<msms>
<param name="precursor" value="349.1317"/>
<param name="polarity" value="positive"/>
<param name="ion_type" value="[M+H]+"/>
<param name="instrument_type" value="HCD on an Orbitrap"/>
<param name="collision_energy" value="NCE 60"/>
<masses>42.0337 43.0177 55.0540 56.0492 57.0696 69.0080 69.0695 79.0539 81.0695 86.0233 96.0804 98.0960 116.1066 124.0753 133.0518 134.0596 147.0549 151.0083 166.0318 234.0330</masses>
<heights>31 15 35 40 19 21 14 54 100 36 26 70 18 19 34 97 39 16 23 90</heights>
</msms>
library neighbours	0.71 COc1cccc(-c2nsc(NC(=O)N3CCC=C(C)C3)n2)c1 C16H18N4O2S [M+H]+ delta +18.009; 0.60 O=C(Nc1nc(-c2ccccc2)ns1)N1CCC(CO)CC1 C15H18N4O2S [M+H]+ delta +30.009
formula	C16H20N4O3S
smiles	COc1ccc(-c2nnc(NC(=O)N3CC(O)C(C)(C)C3)s2)cc1
